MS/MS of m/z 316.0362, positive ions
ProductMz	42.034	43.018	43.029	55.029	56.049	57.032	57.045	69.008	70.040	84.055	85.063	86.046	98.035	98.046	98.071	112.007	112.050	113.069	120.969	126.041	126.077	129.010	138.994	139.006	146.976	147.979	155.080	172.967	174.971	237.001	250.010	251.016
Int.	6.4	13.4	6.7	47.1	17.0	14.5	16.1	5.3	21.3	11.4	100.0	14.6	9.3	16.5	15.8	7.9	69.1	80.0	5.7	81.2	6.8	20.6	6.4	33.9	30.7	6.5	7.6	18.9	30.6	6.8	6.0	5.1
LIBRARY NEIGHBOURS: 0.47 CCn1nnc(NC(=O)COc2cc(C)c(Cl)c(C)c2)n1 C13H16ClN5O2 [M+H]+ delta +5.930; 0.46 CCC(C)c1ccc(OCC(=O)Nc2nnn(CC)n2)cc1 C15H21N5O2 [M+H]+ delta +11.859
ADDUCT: [M+H]+
NEUTRAL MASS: 315.0290
FORMULA: C11H11Cl2N5O2
PRECURSOR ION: C11H12Cl2N5O2+
FRAGMENTS: 174.971 C7H5Cl2O+; 146.976 C6H5Cl2+; 129.010 C6H6ClO+; 126.041 C3H4N5O+; 113.069 C3H7N5+
GROUPS: amide, benzene ring, aryl chloride
SMILES: CCn1nnc(NC(=O)COc2ccc(Cl)cc2Cl)n1
INSTRUMENT: Orbitrap ID-X
COLLISION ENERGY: NCE 60%
